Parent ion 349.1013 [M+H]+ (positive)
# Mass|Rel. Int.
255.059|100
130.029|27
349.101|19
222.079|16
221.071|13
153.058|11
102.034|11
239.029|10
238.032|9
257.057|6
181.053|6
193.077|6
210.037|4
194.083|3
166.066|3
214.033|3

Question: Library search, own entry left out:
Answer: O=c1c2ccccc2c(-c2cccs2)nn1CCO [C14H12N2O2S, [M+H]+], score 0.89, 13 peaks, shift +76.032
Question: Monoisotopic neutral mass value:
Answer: 348.0932
Question: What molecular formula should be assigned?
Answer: C20H16N2O2S
Question: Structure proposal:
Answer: O=c1c2ccccc2c(-c2cccs2)nn1CCOc1ccccc1
Question: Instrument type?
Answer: Bruker timsTOF Pro 2
Question: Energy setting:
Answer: stepped 20/40/60 eV
Question: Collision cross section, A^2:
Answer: 183.1
